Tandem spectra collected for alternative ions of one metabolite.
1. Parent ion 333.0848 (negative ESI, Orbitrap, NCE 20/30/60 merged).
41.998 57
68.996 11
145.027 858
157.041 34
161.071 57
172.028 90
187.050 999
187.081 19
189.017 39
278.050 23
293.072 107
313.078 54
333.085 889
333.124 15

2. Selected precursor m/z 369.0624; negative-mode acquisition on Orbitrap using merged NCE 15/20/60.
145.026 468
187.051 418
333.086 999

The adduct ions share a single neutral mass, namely 334.0921 from 333.0848 as [M-H]-; 334.0930 from 369.0624 as [M+Cl]-.
MolecularFormula: C17H13F3N2O2. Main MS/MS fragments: from the [M-H]- precursor, 293.072 C17H10FN2O2-; 187.050 C10H7N2O2-; 172.028 C9H4N2O2-; 161.071 C9H9N2O-; 145.027 C7H4F3-. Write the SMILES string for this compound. CN1C(=O)Cc2cc(NC(=O)c3ccccc3C(F)(F)F)ccc21.
